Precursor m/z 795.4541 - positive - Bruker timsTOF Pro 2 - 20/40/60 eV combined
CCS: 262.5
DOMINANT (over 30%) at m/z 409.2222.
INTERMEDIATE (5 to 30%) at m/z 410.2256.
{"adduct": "[2M+Na]+", "formula": "C21H30N4O3"}
